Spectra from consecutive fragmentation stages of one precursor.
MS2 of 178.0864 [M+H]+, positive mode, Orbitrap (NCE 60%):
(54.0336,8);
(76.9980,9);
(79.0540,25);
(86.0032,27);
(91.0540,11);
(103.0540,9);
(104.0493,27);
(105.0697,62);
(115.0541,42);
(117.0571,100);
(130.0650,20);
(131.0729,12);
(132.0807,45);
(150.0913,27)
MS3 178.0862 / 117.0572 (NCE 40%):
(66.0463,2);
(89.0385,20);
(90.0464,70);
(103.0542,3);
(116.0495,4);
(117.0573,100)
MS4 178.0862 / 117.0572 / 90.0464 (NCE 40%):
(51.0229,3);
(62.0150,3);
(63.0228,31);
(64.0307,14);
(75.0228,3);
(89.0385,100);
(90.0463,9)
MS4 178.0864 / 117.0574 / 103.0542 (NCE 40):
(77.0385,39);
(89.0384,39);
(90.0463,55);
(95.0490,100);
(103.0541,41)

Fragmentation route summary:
C10H12NO2+, minus C2H5O2 gives C8H7N+, minus CHN gives C7H6+
C10H12NO2+, minus C2H5O2 gives C8H7N+, minus N gives C8H7+
formula: C10H11NO2
smiles: O=C(O)c1ccc2c(n1)CCCC2
